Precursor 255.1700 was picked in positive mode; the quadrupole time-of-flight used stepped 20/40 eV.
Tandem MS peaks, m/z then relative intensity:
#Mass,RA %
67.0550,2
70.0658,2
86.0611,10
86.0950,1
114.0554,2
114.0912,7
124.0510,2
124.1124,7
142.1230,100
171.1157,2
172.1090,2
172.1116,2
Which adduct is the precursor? [M+H]+
Which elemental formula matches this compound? C13H22N2O3
SMILES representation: CC(=O)NC(C)C(=O)N1CC(C)OC2(CCC2)C1
What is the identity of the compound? N-(1-{6-methyl-5-oxa-8-azaspiro[3.5]nonan-8-yl}-1-oxopropan-2-yl)acetamide
